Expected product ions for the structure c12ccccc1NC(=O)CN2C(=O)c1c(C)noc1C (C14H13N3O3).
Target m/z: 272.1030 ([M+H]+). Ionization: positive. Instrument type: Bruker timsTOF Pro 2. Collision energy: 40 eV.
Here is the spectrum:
INTENSE, > 30 % | 82.029 119.061 124.040
MODERATE, 5–30 % | 132.069 133.076 147.056 161.071 185.072
Collision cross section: 160.4
